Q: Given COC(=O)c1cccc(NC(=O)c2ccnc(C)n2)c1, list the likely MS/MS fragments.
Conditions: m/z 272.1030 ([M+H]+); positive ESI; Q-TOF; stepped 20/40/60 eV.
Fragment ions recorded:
strong (>30%): 93.0458 240.0771 254.0932
medium (5-30%): 119.0136 200.0587 272.1040
weak (<5%): 120.0209 135.0446
